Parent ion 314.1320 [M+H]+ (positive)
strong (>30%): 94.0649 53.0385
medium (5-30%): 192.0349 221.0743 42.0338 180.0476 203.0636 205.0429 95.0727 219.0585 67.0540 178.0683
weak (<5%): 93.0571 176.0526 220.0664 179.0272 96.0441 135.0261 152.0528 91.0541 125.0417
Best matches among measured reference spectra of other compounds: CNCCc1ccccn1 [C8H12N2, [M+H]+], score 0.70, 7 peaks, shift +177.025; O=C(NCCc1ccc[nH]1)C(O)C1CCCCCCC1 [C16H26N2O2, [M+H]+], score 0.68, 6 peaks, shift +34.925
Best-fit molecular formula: C17H19N3OS
Annotate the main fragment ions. 221.0743 C11H13N2OS+; 203.0636 C11H11N2S+; 192.0349 C9H8N2OS+; 94.0649 C6H8N+; 53.0385 C4H5+
Proposed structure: Cc1ccc(C)n1-n1c(C)nc2sc3c(c2c1=O)CCCC3
Which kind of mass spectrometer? Orbitrap ID-X
Collision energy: 60% (normalized)
